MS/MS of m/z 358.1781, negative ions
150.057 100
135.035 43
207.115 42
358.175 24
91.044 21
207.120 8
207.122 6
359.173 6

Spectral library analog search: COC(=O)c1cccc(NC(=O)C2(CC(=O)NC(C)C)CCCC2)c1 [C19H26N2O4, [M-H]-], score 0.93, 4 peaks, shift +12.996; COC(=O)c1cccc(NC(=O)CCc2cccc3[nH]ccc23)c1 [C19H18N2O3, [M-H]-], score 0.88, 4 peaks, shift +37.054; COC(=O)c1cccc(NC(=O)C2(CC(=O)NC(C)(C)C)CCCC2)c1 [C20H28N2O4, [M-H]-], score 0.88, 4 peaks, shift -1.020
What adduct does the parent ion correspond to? [M-H]-
Monoisotopic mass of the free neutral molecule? 359.1845
Candidate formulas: C16H26FN3O5 (-0.8 ppm), C19H25N3O4 (+2.4 ppm), C20H26FN3S (+6.2 ppm), C14H23F2N7O2 (-7.7 ppm); 49 CHNOPSFCl formulas within 10 ppm
Elemental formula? C19H25N3O4
Label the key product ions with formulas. 207.115 C11H15N2O2-; 150.057 C8H8NO2-; 91.044 C6H5N-
Connectivity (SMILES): COC(=O)c1cccc(NC(=O)CN2C(C(N)=O)CC3CCCCC32)c1
Instrument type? Bruker timsTOF Pro 2
CE: stepped 20/40/60 eV
CCS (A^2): 190.3
